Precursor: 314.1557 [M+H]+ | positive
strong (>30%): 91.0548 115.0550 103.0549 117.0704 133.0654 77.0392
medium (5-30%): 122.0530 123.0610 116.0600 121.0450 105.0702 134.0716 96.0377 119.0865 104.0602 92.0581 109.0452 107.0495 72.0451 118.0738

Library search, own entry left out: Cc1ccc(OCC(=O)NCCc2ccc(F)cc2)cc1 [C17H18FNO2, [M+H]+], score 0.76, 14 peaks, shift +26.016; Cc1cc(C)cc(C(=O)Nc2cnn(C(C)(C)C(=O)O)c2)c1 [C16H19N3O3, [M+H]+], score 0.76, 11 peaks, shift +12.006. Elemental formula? C19H20FNO2. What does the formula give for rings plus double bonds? 10. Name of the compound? 2-(2,3-dihydro-1H-inden-5-yloxy)-N-[2-(3-fluorophenyl)ethyl]acetamide. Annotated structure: O=C(COc1ccc2c(c1)CCC2)NCCc1cccc(F)c1. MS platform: Bruker timsTOF Pro 2. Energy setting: 60 eV. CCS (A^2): 180.2.
